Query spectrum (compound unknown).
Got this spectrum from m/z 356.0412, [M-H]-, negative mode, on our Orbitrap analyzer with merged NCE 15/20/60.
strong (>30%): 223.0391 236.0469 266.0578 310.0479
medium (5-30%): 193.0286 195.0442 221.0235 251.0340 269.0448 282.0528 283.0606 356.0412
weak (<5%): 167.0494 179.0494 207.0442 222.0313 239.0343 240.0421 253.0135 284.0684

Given [M-H]-, one obtains M = 356.0412 + 1.0073 = 357.0485 Da.
66 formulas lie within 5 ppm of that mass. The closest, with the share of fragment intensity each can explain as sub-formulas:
C17H11NO8 0.0 ppm, 96%
C9H12F5NO8 +0.5 ppm, 95%
C8H19ClF2N3O4PS -1.6 ppm, 96%
C12H12ClN5O6 +2.4 ppm, 96%
Candidate C17H11NO8 preferred (0.0 ppm, RDBE 13); candidates such as C12H12ClN5O6 achieve the same coverage only with more heteroatom kinds.
Diagnostic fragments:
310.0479 C17H10O6-, loss of a nitro radical (NO2)
282.0528 C16H10O5-, loss of CNO3
269.0448 C15H9O5-, loss of C2HNO3
266.0578 C16H10O4-, loss of CNO4
251.0340 C15H7O4-, loss of C2H3NO4
236.0469 C15H8O3-, loss of C2H2NO5
Final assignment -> Aristolochic acid d, C17H11NO8, COc1cc(O)cc2c1cc([N+](=O)[O-])c1c(C(=O)O)cc3c(c12)OCO3
Biosynthetic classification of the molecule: Alkaloids > Tyrosine alkaloids > Aporphine alkaloids
